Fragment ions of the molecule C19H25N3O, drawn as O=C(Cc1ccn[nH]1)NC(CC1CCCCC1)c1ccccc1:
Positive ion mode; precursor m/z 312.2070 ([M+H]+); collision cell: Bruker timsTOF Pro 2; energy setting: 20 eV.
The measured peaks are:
81.046 11
83.087 13
91.055 61
95.086 6
105.071 51
109.040 38
109.102 5
119.086 7
126.067 100
131.087 2
187.149 34
